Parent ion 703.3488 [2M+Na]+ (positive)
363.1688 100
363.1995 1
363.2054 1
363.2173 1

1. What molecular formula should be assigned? C20H24N2O3
2. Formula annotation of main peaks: 363.1688 C20H24N2NaO3+
3. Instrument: Bruker timsTOF Pro 2
4. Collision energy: 40 eV
5. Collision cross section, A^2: 262.5
